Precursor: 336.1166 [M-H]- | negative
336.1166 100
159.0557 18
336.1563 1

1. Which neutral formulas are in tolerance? C19H19N3OS (-3.0 ppm), C13H18F3N3O4 (-3.2 ppm), C11H17F6N3O2 (+4.1 ppm); 31 CHNOPSFCl formulas within 5 ppm
2. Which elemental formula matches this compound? C19H19N3OS
3. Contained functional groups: amide, benzene ring
4. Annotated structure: Cc1cccc(C(=O)Nc2nnc(-c3c(C)cc(C)cc3C)s2)c1
5. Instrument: Orbitrap ID-X
6. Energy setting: NCE 20
